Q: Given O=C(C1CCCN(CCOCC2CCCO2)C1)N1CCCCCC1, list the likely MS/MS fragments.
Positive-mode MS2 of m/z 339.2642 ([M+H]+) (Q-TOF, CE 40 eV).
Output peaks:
85.0656 4
100.1127 11
110.0969 48
112.1126 18
126.0919 5
138.0918 24
140.1074 16
172.1336 14
212.1650 100
237.1967 72
240.1599 31
339.2648 49
